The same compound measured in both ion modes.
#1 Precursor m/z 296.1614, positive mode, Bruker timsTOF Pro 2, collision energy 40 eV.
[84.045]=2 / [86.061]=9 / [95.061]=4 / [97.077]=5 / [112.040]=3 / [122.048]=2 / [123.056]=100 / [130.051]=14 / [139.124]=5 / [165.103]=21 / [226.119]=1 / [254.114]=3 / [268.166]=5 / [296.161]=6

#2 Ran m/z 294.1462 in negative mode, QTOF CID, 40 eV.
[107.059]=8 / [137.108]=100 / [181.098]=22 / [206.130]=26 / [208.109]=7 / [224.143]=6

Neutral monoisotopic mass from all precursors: 295.1541 from 296.1614 as [M+H]+; 295.1535 from 294.1462 as [M-H]-.
Molecular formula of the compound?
C14H21N3O4
Major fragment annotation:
from the [M-H]- precursor, 208.109 C10H14N3O2-, 206.130 C11H16N3O-, 137.108 C8H13N2-
Structure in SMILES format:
CCCn1nc(C)c(C(=O)N2CCOC(C(=O)O)C2)c1C
